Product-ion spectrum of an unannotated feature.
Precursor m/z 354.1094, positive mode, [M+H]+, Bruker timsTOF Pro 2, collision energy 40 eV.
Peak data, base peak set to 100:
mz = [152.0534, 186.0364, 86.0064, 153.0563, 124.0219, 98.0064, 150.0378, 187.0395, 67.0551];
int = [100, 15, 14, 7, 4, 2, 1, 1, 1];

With [M+H]+ as the ion type, we get M = 354.1094 - 1.0073 = 353.1021.
Of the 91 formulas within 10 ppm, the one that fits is C16H17F2N3O2S (+3.3 ppm, RDBE 9).
Fragment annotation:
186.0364 C8H6F2NO2+, loss of C8H12N2S
124.0219 C6H6NS+, loss of C10H12F2N2O2
86.0064 C3H4NS+, loss of C13H14F2N2O2
In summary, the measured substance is O=C(NC1(c2nccs2)CCCC1)c1ccc(OCC(F)F)nc1, of composition C16H17F2N3O2S.
